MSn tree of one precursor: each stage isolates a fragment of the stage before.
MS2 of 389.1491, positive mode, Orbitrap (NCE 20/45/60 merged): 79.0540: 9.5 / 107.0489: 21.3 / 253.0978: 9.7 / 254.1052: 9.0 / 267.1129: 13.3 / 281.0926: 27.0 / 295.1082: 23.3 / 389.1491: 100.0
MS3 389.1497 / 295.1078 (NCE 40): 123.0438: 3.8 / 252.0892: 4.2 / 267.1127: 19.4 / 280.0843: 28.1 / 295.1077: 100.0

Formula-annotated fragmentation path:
C23H21N2O4+, minus C6H6O gives C17H15N2O3+
1. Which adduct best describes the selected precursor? [M+H]+
2. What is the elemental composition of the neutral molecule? C23H20N2O4
3. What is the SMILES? COc1ccc2oc(-c3cccc(NC(=O)COc4ccccc4)c3C)nc2c1
